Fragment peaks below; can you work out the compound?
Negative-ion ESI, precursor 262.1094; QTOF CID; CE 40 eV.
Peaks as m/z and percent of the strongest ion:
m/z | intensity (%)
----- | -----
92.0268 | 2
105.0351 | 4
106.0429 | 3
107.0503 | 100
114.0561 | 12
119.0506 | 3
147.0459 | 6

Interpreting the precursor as [M-H]- gives M = 262.1094 + 1.0073, i.e. 263.1167 Da.
For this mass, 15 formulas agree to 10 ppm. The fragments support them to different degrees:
C7H17N7O2S +0.9 ppm, 98%
C14H17NO4 +3.5 ppm, 100%
C8H18N5O3P +7.4 ppm, 100%
C7H14FN7O3 +9.4 ppm, 100%
Parsimony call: C14H17NO4 (+3.5 ppm, RDBE 7) beats C8H18N5O3P, which covers the fragments equally but needs more heteroatom kinds.
Diagnostic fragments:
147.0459 C9H7O2-, loss of C5H9NO2
114.0561 C5H8NO2-, loss of C9H8O2
107.0503 C7H7O-, loss of C7H9NO3
106.0429 C7H6O-, loss of C7H10NO3
105.0351 C7H5O-, loss of C7H11NO3
Bond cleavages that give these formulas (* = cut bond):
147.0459 *C(=O)COc1ccc(C)cc1
114.0561 *N1CCCC1C(=O)O
107.0503 *Oc1ccc(C)cc1
106.0429 *Oc1ccc(C)cc1
In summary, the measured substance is c1cc(C)ccc1OCC(=O)N1CCCC1C(=O)O, of composition C14H17NO4.
